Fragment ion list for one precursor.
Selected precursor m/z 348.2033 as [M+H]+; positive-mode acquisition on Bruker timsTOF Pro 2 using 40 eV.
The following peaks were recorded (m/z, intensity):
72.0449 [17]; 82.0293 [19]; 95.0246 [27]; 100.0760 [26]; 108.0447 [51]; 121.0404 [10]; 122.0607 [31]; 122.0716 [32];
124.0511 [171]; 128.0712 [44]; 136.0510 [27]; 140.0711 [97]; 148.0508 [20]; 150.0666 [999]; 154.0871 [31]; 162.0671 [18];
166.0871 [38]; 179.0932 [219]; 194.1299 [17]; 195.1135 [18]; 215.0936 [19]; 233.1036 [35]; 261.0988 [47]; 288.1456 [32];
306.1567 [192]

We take [M+H]+, so the intact neutral weighs 348.2033 - 1.0073 = 347.1960 Da.
Formula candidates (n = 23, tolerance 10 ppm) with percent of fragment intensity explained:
C17H25N5O3 +0.8 ppm, 100%
C11H26N9O2P +3.8 ppm, 98%
C15H24F3N5O +7.9 ppm, 94%
C17H30FNO3S +8.6 ppm, 91%
Rather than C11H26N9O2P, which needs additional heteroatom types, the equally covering C17H25N5O3 is selected (+0.8 ppm, RDBE 8).
Candidate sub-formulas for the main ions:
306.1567 C14H20N5O3+, loss of propene (C3H6)
179.0932 C8H11N4O+, loss of C9H15NO2
150.0666 C7H8N3O+, loss of C10H18N2O2
140.0711 C7H10NO2+, loss of C10H16N4O
124.0511 C5H6N3O+, loss of C12H20N2O2
The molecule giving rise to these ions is c1cc(OC(C)C)nc(N2CC(N3CC(C(=O)N(C)C)CC3=O)C2)n1 (C17H25N5O3).
WARNING: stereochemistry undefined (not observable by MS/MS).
